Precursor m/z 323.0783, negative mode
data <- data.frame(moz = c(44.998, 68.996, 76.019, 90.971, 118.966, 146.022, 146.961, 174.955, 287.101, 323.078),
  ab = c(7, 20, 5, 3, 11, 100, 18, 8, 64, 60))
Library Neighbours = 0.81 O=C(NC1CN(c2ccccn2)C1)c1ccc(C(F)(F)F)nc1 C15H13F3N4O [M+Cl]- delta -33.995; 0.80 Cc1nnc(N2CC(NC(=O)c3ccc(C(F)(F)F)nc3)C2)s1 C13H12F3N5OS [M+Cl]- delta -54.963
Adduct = [M+Cl]-
Formula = C13H15F3N2O2
Fragments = 287.101 C13H14F3N2O2-; 146.022 C6H3F3N-; 76.019 C5H2N-; 68.996 CF3-
Neutral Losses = ClH (hydrogen chloride) to 287.101
Smiles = O=C(NCC1CCCOC1)c1ccc(C(F)(F)F)nc1
Instrument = Orbitrap ID-X, MSn scans merged into one pseudo-MS2
Collision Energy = stepped or merged NCE 15/20/40/60
